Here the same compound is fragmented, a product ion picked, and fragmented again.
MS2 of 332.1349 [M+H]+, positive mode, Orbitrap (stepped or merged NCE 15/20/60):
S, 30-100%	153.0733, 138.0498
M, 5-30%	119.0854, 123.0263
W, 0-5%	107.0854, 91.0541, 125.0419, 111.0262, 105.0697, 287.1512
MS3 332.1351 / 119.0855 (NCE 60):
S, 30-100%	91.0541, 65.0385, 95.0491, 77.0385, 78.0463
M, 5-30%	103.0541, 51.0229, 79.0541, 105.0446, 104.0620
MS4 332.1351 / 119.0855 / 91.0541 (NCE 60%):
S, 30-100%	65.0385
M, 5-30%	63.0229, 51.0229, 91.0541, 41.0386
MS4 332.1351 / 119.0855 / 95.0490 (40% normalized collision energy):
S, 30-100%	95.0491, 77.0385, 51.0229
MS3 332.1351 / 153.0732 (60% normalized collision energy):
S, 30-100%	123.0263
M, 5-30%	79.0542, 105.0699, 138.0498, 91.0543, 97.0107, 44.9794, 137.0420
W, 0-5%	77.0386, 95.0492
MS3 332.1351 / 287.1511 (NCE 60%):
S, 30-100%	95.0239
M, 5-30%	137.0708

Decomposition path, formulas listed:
C15H26NO3S2+, minus C6H13NO3S gives C9H13S+
FORMULA	C15H25NO3S2
SMILES	CC(C)(C)c1ccc(CNCC2(O)CCS(=O)(=O)CC2)s1
